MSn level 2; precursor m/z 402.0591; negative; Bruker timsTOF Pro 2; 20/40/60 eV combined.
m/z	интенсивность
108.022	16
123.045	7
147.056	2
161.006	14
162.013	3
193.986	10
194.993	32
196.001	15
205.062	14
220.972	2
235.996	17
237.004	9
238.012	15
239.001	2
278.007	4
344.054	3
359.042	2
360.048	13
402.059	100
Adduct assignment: [M-H]-. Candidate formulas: C18H17N3O4S2 (+0.8 ppm), C12H15Cl2N9O3 (-2.8 ppm), C14H15ClFN5O6 (-7.7 ppm); 211 CHNOPSFCl formulas within 10 ppm. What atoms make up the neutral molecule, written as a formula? C18H17N3O4S2. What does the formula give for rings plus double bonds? 12. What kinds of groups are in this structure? amide; methoxy; benzene ring; thiophene; thiazole. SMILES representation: COc1ccccc1OCC(=O)Nc1nc(-c2cccs2)c(NC(C)=O)s1.
